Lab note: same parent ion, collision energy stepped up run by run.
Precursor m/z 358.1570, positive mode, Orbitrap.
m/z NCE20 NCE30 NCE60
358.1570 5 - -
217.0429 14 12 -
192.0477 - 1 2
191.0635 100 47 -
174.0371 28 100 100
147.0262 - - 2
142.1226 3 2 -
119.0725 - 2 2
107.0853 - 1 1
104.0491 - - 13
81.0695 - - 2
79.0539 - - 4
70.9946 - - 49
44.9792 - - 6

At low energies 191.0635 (C10H11N2S+) dominates the spectrum; 174.0371 (C10H8NS+) does so at high energies.
1. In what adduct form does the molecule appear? [M+H]+
2. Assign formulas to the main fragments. 217.0429 C11H9N2OS+, 191.0635 C10H11N2S+, 174.0371 C10H8NS+, 104.0491 C7H6N+
3. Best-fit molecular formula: C19H23N3O2S
4. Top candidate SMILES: O=C(NCc1csc(-c2ccccc2)n1)NC1CCCC2OCCC12
